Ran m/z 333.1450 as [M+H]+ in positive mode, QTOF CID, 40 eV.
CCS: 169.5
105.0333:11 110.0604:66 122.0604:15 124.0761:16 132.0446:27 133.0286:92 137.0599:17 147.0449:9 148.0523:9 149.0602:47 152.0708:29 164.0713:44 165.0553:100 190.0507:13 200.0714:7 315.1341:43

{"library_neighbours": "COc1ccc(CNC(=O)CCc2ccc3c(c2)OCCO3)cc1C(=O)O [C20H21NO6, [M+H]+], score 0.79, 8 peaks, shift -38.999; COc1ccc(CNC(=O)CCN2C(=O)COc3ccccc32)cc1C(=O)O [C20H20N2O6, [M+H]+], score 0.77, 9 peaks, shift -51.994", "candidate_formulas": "C10H26ClN4O4P (-0.9 ppm), C17H20N2O5 (+1.5 ppm), C17H23ClF2O2 (+6.8 ppm); 60 CHNOPSFCl formulas within 10 ppm", "formula": "C17H20N2O5", "fragments": "315.1341 C17H19N2O4+, 165.0553 C9H9O3+, 164.0713 C9H10NO2+, 152.0708 C8H10NO2+, 149.0602 C9H9O2+, 133.0286 C8H5O2+, 132.0446 C8H6NO+, 110.0604 C6H8NO+", "groups": "carboxylic acid; amide; methoxy; benzene ring", "smiles": "COc1ccc(CNC(=O)CCc2c(C)noc2C)cc1C(=O)O"}
